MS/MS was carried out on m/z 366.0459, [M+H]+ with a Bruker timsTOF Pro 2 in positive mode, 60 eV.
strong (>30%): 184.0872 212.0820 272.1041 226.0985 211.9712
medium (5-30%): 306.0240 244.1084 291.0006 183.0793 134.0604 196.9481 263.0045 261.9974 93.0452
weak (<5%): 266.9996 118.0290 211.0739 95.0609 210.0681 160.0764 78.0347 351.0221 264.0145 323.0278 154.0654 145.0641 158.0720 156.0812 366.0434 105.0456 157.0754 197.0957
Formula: C15H16BrN3O3
Output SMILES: COC(=O)C1CCn2c(nnc2-c2ccc(OC)c(Br)c2)C1
Name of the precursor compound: methyl 3-(3-bromo-4-methoxyphenyl)-5H,6H,7H,8H-[1,2,4]triazolo[4,3-a]pyridine-7-carboxylate
